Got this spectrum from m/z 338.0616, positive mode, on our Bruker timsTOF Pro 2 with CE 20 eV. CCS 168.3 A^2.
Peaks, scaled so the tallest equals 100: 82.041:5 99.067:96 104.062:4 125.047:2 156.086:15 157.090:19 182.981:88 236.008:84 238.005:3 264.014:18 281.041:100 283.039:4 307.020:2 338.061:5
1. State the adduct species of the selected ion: [M+H]+
2. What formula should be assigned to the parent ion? C13H17BrN5O+
3. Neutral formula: C13H16BrN5O
4. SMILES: CNC(=O)NCc1cn(C(C)c2ccccc2Br)nn1
